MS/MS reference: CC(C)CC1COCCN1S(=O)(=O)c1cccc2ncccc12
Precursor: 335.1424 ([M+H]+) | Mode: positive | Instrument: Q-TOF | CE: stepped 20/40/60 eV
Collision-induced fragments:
77.039	2
86.060	3
102.047	6
103.054	3
128.050	5
129.058	100
142.124	9
146.061	7
194.028	8
335.143	97
Collision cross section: 179.1
